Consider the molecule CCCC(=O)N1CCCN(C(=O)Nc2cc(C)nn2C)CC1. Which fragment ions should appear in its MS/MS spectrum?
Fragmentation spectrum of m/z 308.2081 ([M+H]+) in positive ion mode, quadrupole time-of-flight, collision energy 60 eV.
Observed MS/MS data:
high [> 30 %] at m/z 138.067.
mid [5–30 %] at m/z 69.045	83.024	95.061	101.108	110.072	123.043.
low [≤ 5 %] at m/z 73.076	83.061	84.081	96.068	97.040	121.040	122.035.
CCS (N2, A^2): 170.5
